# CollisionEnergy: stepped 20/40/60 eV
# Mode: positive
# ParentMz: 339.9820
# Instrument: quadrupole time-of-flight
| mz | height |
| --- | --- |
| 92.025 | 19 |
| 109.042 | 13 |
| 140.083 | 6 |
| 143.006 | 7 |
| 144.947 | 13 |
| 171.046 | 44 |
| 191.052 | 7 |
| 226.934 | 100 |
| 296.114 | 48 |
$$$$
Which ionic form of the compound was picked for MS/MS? [M+H-NH3]+. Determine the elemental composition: C13H13BrN2O5. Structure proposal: NC(=O)C1COCCN1C(=O)c1cc(Br)c2c(c1)OCO2.
